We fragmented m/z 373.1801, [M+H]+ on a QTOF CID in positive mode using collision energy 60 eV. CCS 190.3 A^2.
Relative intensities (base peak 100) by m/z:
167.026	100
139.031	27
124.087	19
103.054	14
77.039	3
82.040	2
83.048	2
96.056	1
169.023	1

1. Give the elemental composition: C20H25ClN4O
2. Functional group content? amide, benzene ring, piperidine, aryl chloride
3. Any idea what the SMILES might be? Cc1cc(Cl)c(C(=O)N2CCCCC2c2nnc3n2CCCC3)cc1C
4. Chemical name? 1-(2-chloro-4,5-dimethylbenzoyl)-2-{5H,6H,7H,8H-[1,2,4]triazolo[4,3-a]pyridin-3-yl}piperidine
